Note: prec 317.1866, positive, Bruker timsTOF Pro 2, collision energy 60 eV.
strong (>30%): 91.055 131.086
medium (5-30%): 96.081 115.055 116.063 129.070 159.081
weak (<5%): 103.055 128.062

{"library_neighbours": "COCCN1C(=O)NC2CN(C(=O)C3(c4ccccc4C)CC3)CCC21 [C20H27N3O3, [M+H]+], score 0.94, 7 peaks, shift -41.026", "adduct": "[M+H]+", "candidate_formulas": "C9H26FN6O3P (+1.6 ppm), C18H24N2O3 (+2.0 ppm), C8H22F2N8O3 (+3.3 ppm), C12H25N6O2P (+5.3 ppm), C15H28N2O3S (-8.7 ppm); 24 CHNOPSFCl formulas within 10 ppm", "formula": "C18H24N2O3", "rdbe": "8", "smiles": "NC(=O)CC1(O)CCCN(C(=O)c2cccc3c2CCCC3)C1"}
